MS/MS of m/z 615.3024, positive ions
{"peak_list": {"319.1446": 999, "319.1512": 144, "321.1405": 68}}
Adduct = [2M+Na]+
Neutral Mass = 296.1558
Formula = C15H24N2O2S
Rdbe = 5
Groups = amide; thiazole
Smiles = CC(C)c1csc(CNC(=O)C(C)C2CCOCC2)n1
Instrument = Bruker timsTOF Pro 2
Collision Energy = stepped 20/40/60 eV
Ccs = 236.3
